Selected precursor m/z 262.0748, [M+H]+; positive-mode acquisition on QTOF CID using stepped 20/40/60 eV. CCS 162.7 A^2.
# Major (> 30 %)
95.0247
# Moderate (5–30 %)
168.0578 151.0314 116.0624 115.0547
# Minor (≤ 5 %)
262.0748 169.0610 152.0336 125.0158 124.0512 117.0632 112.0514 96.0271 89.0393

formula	C13H12ClN3O
fragments	168.0578 C9H11ClN+; 151.0314 C9H8Cl+; 116.0624 C9H8+; 115.0547 C9H7+; 95.0247 C4H3N2O+
diagnostic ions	125.0158 = chlorobenzyl
rdbe	9
smiles	O=C(NC1CC1c1cccc(Cl)c1)c1cc[nH]n1
